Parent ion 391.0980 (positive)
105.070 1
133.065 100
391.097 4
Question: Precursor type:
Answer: [M+H]+
Question: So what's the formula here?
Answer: C20H20Cl2N2O2
Question: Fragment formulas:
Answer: 133.065 C9H9O+
Question: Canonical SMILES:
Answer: CCc1ccc(C(=O)N2CCN(C(=O)c3ccc(Cl)c(Cl)c3)CC2)cc1
Question: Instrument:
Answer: Bruker timsTOF Pro 2
Question: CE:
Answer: 20 eV
Question: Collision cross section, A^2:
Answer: 200.4
